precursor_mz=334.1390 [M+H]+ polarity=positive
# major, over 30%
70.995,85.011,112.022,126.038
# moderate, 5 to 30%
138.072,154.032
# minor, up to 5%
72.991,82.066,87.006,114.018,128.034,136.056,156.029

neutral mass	333.1311
formula	C17H20FN3OS
smiles	Cc1nc(CCC(=O)N2CCN(c3ccc(F)cc3)CC2)cs1
instrument	Bruker timsTOF Pro 2
collision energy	60 eV
ccs	183.6
